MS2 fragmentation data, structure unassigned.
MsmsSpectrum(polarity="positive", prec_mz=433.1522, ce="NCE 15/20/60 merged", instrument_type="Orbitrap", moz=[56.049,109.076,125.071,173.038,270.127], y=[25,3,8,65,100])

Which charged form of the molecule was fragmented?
[M+H]+
Theoretical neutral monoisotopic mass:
432.1443
What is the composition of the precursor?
C18H24F3N4O3S+
Determine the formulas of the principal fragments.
270.127 C12H20N3O2S+, 173.038 C6H9N2O2S+, 56.049 C3H6N+
Assignment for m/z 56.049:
C3H6N+
Precursor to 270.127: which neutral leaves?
C6H4F3NO
Give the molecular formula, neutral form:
C18H23F3N4O3S
RDB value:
8
What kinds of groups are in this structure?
sulfonamide; pyridine; piperidine; pyrazole; trifluoromethyl
Which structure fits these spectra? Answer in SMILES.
Cc1nn(C)c(C)c1S(=O)(=O)N1CCC(COc2cccc(C(F)(F)F)n2)CC1
